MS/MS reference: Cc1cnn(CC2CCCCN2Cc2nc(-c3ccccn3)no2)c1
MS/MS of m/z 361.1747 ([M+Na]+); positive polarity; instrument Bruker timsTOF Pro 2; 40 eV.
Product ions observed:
       m/e       RA %        Ion
================================
   110.096        100    C7H12N+
    82.065         13     C5H8N+
   192.150         12  C11H18N3+
   192.145          4
Collision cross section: 183.4
